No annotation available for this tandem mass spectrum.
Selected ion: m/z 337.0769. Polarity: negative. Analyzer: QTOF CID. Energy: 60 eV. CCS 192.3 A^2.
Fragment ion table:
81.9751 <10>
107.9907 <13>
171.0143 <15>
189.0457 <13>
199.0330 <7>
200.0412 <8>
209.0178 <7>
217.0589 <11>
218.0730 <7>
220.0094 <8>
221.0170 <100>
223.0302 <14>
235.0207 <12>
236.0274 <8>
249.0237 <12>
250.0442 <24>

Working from [M-H]-: M = 337.0769 + 1.0073 = 338.0842 Da.
Taking C17H14N4O2S from the 103 candidates at 10 ppm (+1.3 ppm error, RDBE 13).
Product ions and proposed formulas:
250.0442 C14H8N3S-, loss of C3H5NO2
249.0237 C13H5N4S-, loss of C4H8O2
236.0274 C13H6N3S-, loss of C4H7NO2
107.9907 C5H2NS-, loss of C12H11N3O2
Candidate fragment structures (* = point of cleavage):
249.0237 *c1cc(C=Cc2cc(C#N)cs2)nc2c1cnn2*
107.9907 *c1cc(C#N)cs1
Hence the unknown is CC(C)n1ncc2c(C(=O)O)cc(C=Cc3cc(C#N)cs3)nc21, corresponding to C17H14N4O2S.
